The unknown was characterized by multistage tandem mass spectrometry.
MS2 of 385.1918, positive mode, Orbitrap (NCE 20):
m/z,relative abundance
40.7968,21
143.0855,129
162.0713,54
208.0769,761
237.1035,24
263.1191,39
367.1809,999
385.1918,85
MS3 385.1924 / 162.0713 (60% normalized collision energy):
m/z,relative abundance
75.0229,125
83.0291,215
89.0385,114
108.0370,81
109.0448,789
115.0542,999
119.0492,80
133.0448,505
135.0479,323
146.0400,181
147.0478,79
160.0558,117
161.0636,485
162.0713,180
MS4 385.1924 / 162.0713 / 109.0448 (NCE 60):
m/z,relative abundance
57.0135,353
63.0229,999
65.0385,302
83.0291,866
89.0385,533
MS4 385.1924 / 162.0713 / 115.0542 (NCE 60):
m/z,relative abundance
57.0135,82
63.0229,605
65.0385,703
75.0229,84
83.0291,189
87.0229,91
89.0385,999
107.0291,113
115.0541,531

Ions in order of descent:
C22H26FN2O3+, minus C12H17NO3 gives C10H9FN+, minus C3H3N gives C7H6F+
C22H26FN2O3+, minus C12H17NO3 gives C10H9FN+, minus CH2FN gives C9H7+
1. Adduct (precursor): [M+H]+
2. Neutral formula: C22H25FN2O3
3. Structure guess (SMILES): C1CN(c2ccc(F)cc2C(=O)NCC2(C(O)c3ccccc3)CC2)CCO1
